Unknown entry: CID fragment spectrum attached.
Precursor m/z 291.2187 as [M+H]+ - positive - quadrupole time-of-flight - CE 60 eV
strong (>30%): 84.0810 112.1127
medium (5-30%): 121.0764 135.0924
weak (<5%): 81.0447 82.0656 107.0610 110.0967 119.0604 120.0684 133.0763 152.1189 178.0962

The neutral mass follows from [M+H]+ as 291.2187 - 1.0073 = 290.2114 Da.
At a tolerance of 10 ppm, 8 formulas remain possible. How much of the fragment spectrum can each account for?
C13H27FN4O2 -1.3 ppm, 87%
C16H26N4O +2.6 ppm, 99%
C14H31N2O2P -3.1 ppm, 87%
C9H23FN10 +7.9 ppm, 90%
C13H30N4OS -9.0 ppm, 87%
Best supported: C16H26N4O, mass error +2.6 ppm, RDBE 6.
Explaining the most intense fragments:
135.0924 C8H11N2+, loss of C8H16N2O
121.0764 C7H9N2+, loss of C9H18N2O
112.1127 C7H14N+, loss of C9H13N3O
110.0967 C7H12N+, loss of C9H15N3O
84.0810 C5H10N+, loss of C11H17N3O; tetrahydropyridinium (piperidine type)
The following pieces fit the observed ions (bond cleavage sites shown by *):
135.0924 *CC1CCn2ccnc2C1
121.0764 *C1CCn2ccnc2C1
112.1127 *C1CCCCN1CC
110.0967 *C1CCCCN1CC
Structure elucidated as CCN1CCCCC1C(=O)NCC1CCn2ccnc2C1; its formula is C16H26N4O.
